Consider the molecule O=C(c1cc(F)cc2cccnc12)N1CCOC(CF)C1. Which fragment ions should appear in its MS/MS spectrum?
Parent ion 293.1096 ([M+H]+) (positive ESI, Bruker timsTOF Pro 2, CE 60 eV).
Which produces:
75.024[2]
95.030[3]
99.023[10]
100.019[6]
119.030[10]
126.034[50]
146.041[100]
154.040[15]
174.036[15]
CCS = 161.2
